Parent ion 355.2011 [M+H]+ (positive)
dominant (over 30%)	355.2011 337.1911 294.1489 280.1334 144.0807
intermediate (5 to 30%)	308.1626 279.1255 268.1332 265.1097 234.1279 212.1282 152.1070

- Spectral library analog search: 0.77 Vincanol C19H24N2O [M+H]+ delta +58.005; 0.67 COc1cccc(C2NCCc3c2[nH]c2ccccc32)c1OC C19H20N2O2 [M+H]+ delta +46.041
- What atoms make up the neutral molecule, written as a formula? C21H26N2O3
- Annotate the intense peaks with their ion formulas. 337.1911 C21H25N2O2+; 294.1489 C19H20NO2+; 280.1334 C18H18NO2+; 268.1332 C17H18NO2+; 265.1097 C17H15NO2+; 234.1279 C17H16N+; 212.1282 C11H18NO3+; 144.0807 C10H10N+
- Structure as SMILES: CCC12CCCN3CCc4c(n(c5ccccc45)C(O)(C(=O)OC)C1)C32
- Which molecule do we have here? vincamine
- Instrument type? Orbitrap ID-X
- Which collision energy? merged NCE 20/45/60
